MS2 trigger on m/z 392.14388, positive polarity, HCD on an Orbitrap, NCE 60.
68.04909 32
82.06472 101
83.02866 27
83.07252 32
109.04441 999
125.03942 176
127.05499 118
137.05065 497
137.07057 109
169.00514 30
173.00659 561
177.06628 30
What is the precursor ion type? [M+H]+. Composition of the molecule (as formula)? C19H22FN3O3S. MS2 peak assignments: 173.00659 C7H6FO2S+, 137.07057 C7H9N2O+, 109.04441 C7H6F+, 83.07252 C5H9N+, 82.06472 C5H8N+, 68.04909 C4H6N+. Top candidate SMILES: Cc1cc(F)ccc1S(=O)(=O)N1CCC(COc2ccc(C3CC3)nn2)C1. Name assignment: 3-cyclopropyl-6-{[1-(4-fluoro-2-methylbenzenesulfonyl)pyrrolidin-3-yl]methoxy}pyridazine.
